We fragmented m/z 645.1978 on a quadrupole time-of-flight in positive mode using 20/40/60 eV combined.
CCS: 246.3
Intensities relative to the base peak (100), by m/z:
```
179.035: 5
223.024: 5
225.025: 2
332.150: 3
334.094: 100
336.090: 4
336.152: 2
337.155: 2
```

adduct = [2M+Na]+
formula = C14H18ClN3O3
smiles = Clc1cnc(C(C)C)nc1C(=O)NC1(C(=O)O)CCCC1
